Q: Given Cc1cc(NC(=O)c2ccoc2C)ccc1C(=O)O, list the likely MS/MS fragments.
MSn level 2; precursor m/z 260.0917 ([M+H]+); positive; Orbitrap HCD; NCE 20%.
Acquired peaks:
m/z,Abund,ion
260.0916,100,C14H14NO4+
216.1020,22,C13H14NO2+
178.0500,6,C9H8NO3+
134.0600,13,C8H8NO+
109.0283,90,C6H5O2+
83.0490,21,C5H7O+
